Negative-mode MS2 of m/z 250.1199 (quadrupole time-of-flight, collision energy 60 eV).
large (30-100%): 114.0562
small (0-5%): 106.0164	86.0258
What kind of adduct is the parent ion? [M-H]-. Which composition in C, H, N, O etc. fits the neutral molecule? C12H17N3O3. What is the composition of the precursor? C12H16N3O3-. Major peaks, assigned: 114.0562 C5H8NO2-, 106.0164 C5H2N2O-, 86.0258 C3H4NO2-. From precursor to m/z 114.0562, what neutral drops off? C7H8N2O. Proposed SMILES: CCn1ccc(CC(=O)N2CCCC2C(=O)O)n1.
